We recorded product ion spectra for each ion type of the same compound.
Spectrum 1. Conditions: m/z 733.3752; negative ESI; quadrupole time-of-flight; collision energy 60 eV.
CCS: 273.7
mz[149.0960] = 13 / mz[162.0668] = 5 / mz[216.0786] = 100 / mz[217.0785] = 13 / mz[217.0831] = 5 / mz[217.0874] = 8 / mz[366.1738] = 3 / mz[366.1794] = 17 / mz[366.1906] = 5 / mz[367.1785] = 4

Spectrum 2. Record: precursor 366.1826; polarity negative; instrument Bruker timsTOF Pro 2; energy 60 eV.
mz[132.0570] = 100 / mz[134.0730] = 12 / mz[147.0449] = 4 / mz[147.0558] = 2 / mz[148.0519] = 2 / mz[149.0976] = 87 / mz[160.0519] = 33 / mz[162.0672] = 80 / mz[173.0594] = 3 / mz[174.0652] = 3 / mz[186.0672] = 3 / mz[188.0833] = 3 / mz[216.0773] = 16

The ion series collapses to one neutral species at 367.1912 from 733.3752 as [2M-H]-; 367.1899 from 366.1826 as [M-H]-.
Formula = C21H25N3O3
Fragments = from the [2M-H]- precursor, 216.0786 C11H10N3O2-, 162.0668 C8H8N3O-, 149.0960 C10H13O-
Smiles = Cc1ccnc2c1NC(=O)CN2C(=O)C(C)Oc1cc(C)ccc1C(C)C
